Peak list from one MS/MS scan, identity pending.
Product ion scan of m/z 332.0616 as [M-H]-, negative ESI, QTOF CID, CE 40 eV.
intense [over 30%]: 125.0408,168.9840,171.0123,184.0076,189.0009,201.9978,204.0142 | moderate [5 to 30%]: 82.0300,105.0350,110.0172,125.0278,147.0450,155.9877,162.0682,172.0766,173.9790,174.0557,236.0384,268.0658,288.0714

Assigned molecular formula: C13H16FNO6S
Give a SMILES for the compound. O=S(=O)(c1ccc(OC)cc1F)N1CCC(OC)(C(=O)O)C1
Identity: 1-(2-fluoro-4-methoxybenzenesulfonyl)-3-methoxypyrrolidine-3-carboxylic acid
